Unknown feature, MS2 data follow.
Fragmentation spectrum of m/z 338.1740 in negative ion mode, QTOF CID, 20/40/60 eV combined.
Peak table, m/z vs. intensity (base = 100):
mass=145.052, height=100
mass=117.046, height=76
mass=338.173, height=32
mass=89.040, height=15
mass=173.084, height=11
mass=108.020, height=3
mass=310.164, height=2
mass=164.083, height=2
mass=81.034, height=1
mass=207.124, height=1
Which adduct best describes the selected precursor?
[M-H]-
Molecular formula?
C17H21N7O
Deduced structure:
CC(C(=O)Nc1cnn(C(C)(C)C)c1)n1nnc(-c2ccccc2)n1
